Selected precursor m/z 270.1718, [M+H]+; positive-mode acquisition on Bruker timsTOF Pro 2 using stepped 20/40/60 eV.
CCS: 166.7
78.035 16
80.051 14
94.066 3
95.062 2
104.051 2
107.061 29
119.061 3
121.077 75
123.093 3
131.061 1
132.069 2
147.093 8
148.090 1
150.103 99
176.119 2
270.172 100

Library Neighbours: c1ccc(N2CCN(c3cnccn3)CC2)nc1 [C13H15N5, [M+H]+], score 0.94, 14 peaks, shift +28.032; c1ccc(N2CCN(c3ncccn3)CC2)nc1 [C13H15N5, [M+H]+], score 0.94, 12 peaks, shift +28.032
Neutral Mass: 269.1640
Candidate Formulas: C15H19N5 (+1.8 ppm), C14H24ClN3 (-5.0 ppm), C10H25FN3O2P (-8.6 ppm), C11H25ClFN3O (-9.3 ppm); 11 CHNOPSFCl formulas within 10 ppm
Formula: C15H19N5
Fragments: 150.103 C8H12N3+, 121.077 C7H9N2+, 107.061 C6H7N2+, 80.051 C5H6N+, 78.035 C5H4N+
Smiles: Cc1cnc(C)c(N2CCN(c3ccccn3)CC2)n1
